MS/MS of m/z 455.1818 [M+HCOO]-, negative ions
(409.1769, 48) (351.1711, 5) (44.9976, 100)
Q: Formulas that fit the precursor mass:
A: C23H26N2O5 (-1.4 ppm), C12H28F2N4O9 (+2.8 ppm), C22H29F2O3P (+3.3 ppm); 60 CHNOPSFCl formulas within 5 ppm
Q: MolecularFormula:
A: C23H26N2O5
Q: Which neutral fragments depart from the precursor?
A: CH2O2 (formic acid from the adduct) to 409.1769
Q: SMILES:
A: CC(C)c1ccc(OCC(=O)NCC2CC(=O)N(c3ccc4c(c3)OCO4)C2)cc1
Q: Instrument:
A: Orbitrap ID-X
Q: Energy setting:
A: NCE 20%
